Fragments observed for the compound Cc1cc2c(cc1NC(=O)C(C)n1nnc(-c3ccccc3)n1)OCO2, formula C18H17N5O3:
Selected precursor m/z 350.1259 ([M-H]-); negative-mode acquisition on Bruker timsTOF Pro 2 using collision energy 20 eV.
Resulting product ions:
abundant (30-100%):
350.1265 [C18H16N5O3-]	145.0523 [C7H5N4-]
less abundant (5-30%):
322.1210	173.0840 [C9H9N4-]	117.0465
CCS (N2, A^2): 188.7
